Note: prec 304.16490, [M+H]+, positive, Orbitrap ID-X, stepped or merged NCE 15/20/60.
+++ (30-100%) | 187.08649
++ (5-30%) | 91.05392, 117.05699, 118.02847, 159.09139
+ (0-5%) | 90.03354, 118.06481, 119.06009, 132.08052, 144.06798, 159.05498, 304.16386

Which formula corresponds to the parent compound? C16H21N3O3. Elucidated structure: COC(=O)CCCNC(=O)c1ccc(N2CCC(C)=N2)cc1.
